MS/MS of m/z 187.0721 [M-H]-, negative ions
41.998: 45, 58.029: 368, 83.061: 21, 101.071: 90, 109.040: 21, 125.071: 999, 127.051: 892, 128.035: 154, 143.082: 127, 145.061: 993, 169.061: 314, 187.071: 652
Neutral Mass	188.0797
Candidate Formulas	C7H12N2O4 (-1.8 ppm)
Formula	C7H12N2O4
Diagnostic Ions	41.998 = cyanate
Class	Carboxylic acids and derivatives / Amino acids, peptides, and analogues
Np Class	Amino acids and Peptides > Small peptides
Groups	carboxylic acid, amide
Smiles	CC(=O)NC(CCC(N)=O)C(=O)O
Name	N-Acetyl-L-glutamine
Reported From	Caenorhabditis elegans
Instrument	Orbitrap ID-X
Collision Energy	NCE 20
